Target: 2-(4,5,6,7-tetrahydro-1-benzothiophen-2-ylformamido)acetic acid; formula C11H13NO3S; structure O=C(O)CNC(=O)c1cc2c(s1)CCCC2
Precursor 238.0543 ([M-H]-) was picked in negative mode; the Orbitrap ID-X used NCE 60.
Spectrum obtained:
56.980 ... 0.03
69.988 ... 0.04
82.995 ... 0.10 = C4H3S-
109.011 ... 0.19 = C6H5S-
111.027 ... 0.05 = C6H7S-
133.011 ... 0.03 = C8H5S-
135.027 ... 0.03 = C8H7S-
137.042 ... 1.00 = C8H9S-
